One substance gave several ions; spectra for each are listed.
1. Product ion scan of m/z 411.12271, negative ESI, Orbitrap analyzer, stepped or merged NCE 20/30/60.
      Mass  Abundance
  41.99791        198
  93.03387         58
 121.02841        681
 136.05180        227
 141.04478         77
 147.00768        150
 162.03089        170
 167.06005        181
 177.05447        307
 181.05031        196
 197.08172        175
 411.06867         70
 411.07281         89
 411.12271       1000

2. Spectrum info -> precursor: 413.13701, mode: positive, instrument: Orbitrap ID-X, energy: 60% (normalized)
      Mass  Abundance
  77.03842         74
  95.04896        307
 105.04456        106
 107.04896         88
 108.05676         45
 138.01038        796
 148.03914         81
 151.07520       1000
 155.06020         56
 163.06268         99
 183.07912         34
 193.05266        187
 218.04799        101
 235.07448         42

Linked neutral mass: 412.1300 from 411.12271 as [M-H]-, 412.1297 from 413.13701 as [M+H]+
Formula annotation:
C21H21ClN4O3
What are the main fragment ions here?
from the [M-H]- precursor, 41.99791 CNO-
Give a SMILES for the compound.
COc1ccc(CC(=O)NN=Cc2c(C)nn(-c3ccccc3)c2Cl)cc1OC
